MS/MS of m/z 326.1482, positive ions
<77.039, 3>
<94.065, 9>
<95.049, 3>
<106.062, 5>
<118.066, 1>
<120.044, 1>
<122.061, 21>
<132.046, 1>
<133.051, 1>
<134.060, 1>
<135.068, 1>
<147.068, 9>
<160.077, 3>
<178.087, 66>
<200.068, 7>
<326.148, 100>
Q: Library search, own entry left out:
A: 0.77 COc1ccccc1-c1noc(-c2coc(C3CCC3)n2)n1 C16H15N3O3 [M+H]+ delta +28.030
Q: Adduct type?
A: [M+Na]+
Q: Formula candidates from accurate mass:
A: C8H23ClFN7O2 (+1.3 ppm), C16H21N3O3 (+2.3 ppm), C10H23F2N3O5 (-5.3 ppm); 20 CHNOPSFCl formulas within 10 ppm
Q: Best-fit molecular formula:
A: C16H21N3O3
Q: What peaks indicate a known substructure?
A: 77.039 = phenyl
Q: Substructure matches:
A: alcohol, aniline nitrogen, benzene ring
Q: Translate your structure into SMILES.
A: CC(C)Cc1noc(CN2CC(CO)Oc3ccccc32)n1
Q: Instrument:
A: Bruker timsTOF Pro 2
Q: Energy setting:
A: 20/40/60 eV combined
Q: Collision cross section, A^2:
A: 173.8
